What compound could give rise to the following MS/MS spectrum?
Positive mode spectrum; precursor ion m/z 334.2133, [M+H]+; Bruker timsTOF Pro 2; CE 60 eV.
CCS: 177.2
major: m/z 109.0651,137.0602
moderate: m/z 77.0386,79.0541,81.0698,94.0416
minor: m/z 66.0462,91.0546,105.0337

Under [M+H]+, neutral M equals 334.2133 - 1.0073 = 333.2060 Da.
Only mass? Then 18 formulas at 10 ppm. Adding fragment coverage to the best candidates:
C11H27N9OS +0.3 ppm, 99%
C18H27N3O3 +2.3 ppm, 100%
C12H28N7O2P +5.4 ppm, 99%
Fragment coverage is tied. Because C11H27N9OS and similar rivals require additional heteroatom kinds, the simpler C18H27N3O3 is chosen (+2.3 ppm; RDBE 7).
How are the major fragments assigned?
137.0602 C8H9O2+, loss of C10H19N3O
109.0651 C7H9O+, loss of C11H19N3O2
81.0698 C6H9+, loss of C12H19N3O3
79.0541 C6H7+, loss of C12H21N3O3
77.0386 C6H5+, loss of C12H23N3O3; phenyl
Structural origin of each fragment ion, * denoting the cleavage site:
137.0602 *Cc1ccc(OC)cc1O*
109.0651 *c1ccc(OC)cc1*
Solution: (3aR,7aS)-5-{[4-methoxy-2-(propan-2-yloxy)phenyl]methyl}-1-methyl-octahydro-1H-imidazo[4,5-c]pyridin-2-one (C18H27N3O3), SMILES COc1ccc(CN2CCC3C(C2)NC(=O)N3C)c(OC(C)C)c1.
